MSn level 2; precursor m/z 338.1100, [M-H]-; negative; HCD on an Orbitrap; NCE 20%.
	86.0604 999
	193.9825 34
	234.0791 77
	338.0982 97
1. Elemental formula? C16H22ClN3OS
2. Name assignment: N-[3-chloro-2-(1-piperidinyl)phenyl]-N'-isobutyrylthiourea
3. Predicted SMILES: CC(C)C(=O)NC(=S)Nc1cccc(Cl)c1N1CCCCC1
